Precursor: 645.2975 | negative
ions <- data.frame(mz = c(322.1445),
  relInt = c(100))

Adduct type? [2M-H]-
Determine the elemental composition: C20H21NO3
double_bond_equivalents: 11
MS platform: Bruker timsTOF Pro 2
Collision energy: 20 eV
Collision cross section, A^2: 246.0
